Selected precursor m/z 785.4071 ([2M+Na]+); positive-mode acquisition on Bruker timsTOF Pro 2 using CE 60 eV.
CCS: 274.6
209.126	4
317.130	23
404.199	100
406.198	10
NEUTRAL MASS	381.2086
FORMULA	C19H31N3O3S
GROUPS	amide; alcohol; urea; piperidine; thiophene
SMILES	CC(C)CC(NC(=O)N1CCCC(O)(CC(=O)N(C)C)C1)c1cccs1
